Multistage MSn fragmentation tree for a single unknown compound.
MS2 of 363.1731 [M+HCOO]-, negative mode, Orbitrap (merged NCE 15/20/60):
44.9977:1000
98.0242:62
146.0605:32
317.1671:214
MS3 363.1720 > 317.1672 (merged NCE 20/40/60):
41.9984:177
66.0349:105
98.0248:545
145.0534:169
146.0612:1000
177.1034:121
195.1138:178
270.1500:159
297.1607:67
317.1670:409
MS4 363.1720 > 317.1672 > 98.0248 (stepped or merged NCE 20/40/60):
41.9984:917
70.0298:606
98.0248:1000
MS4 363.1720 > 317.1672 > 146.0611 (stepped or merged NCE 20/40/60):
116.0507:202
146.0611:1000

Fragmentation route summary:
C19H24FN2O4- -(CH2O2)-> C18H22FN2O2- -(C14H18FN)-> C4H4NO2-
C19H24FN2O4- -(CH2O2)-> C18H22FN2O2- -(C9H14FNO)-> C9H8NO-
Proposed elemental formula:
C18H23FN2O2
SMILES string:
Cc1cccc(F)c1CNC(=O)C1CC(=O)N(C2CCCC2)C1
